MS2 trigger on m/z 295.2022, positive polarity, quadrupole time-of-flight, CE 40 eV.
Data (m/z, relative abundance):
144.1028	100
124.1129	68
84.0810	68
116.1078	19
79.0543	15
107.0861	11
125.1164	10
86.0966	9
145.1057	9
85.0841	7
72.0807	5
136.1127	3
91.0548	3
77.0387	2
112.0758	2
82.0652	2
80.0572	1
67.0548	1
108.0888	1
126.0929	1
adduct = [M+H]+
formula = C16H26N2O3
smiles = COCC(=O)NC(C(=O)N1CC2C3CCC(C3)C21)C(C)C
name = N-[(2S)-1-{3-azatricyclo[4.2.1.0,2,5]nonan-3-yl}-3-methyl-1-oxobutan-2-yl]-2-methoxyacetamide
